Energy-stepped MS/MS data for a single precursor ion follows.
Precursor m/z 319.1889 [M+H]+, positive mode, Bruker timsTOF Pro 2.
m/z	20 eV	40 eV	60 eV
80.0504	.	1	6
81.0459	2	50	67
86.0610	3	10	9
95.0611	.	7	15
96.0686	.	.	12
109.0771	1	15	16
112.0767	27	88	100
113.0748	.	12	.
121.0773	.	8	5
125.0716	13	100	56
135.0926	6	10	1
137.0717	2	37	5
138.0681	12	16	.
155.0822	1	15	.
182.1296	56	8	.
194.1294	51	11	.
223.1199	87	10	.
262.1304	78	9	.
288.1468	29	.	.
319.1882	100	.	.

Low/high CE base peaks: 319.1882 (C15H23N6O2+) / 112.0767 (C6H10NO+).
FRAGMENTS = 288.1468 C14H18N5O2+; 262.1304 C12H16N5O2+; 223.1199 C10H15N4O2+; 194.1294 C10H16N3O+; 182.1296 C9H16N3O+; 155.0822 C7H11N2O2+; 138.0681 C6H8N3O+; 137.0717 C7H9N2O+
FORMULA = C15H22N6O2
SMILES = C1CN(C)C(c2ccnn2C)C(CNC(=O)Cn2cccn2)O1
